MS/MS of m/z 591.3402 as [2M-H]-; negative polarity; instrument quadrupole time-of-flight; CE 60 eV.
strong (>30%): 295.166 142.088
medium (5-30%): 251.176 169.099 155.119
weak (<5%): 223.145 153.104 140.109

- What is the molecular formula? C15H24N2O4
- Structural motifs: carboxylic acid; amide; lactam; piperidine
- Structure, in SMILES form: O=C(O)CC1CCN(C(=O)CN2CCCCCC2=O)CC1
